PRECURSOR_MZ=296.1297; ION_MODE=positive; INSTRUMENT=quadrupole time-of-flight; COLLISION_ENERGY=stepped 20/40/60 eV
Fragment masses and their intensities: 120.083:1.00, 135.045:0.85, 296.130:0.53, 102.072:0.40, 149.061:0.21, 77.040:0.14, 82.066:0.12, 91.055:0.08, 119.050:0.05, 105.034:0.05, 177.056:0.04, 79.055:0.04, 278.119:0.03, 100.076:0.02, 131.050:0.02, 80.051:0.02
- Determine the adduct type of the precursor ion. [M+H]+
- What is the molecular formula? C15H18FNO4
- What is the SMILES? N1(C(=O)CCc2cccc3c2OCO3)CC(F)CC1CO
